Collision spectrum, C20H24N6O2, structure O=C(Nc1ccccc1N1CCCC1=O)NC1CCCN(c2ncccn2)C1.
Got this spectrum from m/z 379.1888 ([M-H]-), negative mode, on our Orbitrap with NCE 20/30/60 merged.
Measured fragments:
mass/charge|rel_int|Ion
117.046|9|C7H5N2-
131.061|12|C8H7N2-
133.040|3|C7H5N2O-
145.077|4|C9H9N2-
155.062|35|C10H7N2-
157.077|100|C10H9N2-
173.072|4|C10H9N2O-
175.087|86|C10H11N2O-
379.189|5|C20H23N6O2-
